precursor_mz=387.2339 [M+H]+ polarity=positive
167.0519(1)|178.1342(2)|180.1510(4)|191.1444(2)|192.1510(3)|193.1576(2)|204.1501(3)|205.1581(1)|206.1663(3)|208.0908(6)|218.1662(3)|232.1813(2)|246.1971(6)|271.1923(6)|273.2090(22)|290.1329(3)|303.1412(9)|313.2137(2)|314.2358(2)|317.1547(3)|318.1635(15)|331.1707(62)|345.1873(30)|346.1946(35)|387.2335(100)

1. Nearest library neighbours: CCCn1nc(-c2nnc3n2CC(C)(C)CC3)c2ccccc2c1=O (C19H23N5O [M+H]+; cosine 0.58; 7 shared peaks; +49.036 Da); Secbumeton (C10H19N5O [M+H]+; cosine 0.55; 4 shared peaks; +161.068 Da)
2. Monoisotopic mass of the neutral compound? 386.2253
3. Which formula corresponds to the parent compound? C20H30N6S
4. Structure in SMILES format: CC(C)c1cc(Sc2nnc(C3CCCNC3)n2C2CC2)nc(C(C)C)n1
5. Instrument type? Bruker timsTOF Pro 2
6. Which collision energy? 40 eV
7. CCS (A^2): 192.1
